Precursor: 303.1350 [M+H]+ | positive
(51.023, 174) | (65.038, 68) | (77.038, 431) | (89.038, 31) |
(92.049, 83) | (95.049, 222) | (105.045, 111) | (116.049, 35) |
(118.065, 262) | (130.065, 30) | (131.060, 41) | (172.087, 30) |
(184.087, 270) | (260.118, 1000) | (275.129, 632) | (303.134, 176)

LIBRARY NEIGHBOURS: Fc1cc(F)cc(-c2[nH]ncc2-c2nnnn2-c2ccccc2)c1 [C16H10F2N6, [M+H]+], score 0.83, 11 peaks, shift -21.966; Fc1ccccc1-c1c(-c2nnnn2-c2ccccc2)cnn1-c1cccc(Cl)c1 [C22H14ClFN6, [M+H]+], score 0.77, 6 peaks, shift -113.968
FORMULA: C17H14N6
FRAGMENTS: 77.038 C6H5+
SMILES: Cc1c(-c2nnnn2-c2ccccc2)cnn1-c1ccccc1
INSTRUMENT: Orbitrap ID-X, MSn scans merged into one pseudo-MS2
COLLISION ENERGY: stepped or merged NCE 20/30/40/60
